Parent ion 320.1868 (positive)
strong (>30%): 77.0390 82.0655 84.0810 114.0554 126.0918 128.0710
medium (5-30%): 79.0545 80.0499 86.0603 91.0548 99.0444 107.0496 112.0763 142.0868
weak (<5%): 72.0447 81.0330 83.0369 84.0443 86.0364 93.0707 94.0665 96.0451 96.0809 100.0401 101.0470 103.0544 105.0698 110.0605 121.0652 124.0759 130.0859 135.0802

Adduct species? [M+H]+. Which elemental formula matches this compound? C18H25NO4. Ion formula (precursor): C18H26NO4+. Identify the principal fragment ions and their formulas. 142.0868 C7H12NO2+, 128.0710 C6H10NO2+, 126.0918 C7H12NO+, 114.0554 C5H8NO2+, 91.0548 C7H7+, 84.0810 C5H10N+, 82.0655 C5H8N+, 77.0390 C6H5+. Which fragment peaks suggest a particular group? 84.0810 = tetrahydropyridinium (piperidine type); 77.0390 = phenyl. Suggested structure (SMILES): CC(C)(C)c1ccccc1OCC(=O)N1CCC(C(=O)O)CC1. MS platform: Bruker timsTOF Pro 2. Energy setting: 60 eV. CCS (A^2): 182.3.
